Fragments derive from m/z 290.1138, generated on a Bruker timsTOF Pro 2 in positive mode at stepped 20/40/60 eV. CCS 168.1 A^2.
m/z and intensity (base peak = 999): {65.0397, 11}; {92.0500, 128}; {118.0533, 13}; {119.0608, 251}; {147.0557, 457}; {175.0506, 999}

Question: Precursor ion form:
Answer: [M+H]+
Question: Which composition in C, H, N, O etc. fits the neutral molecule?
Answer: C14H15N3O4
Question: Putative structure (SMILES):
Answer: Cn1c(=O)[nH]c2ccc(C(=O)N3CCCC3C(=O)O)cc21
